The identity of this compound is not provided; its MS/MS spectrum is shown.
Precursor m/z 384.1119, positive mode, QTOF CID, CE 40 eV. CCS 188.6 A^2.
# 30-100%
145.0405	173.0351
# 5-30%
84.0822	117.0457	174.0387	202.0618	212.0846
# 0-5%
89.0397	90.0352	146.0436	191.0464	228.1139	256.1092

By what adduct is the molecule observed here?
[M+H]+
Monoisotopic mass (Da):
383.1037
Elemental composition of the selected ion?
C20H19ClN3O3+
What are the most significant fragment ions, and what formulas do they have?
212.0846 C11H15ClNO+, 202.0618 C10H8N3O2+, 173.0351 C9H5N2O2+, 145.0405 C8H5N2O+, 90.0352 C6H4N+, 84.0822 C5H10N+
State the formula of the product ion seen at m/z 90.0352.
C6H4N+
Loss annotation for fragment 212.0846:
C9H4N2O2
Are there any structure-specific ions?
84.0822 = tetrahydropyridinium (piperidine type)
Which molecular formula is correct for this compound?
C20H18ClN3O3
double_bond_equivalents:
13
Q: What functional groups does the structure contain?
amide, benzene ring, piperidine, aryl chloride
Give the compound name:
3-[4-(2-chlorophenoxy)piperidine-1-carbonyl]-1,4-dihydrocinnolin-4-one
SMILES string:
O=C(c1n[nH]c2ccccc2c1=O)N1CCC(Oc2ccccc2Cl)CC1
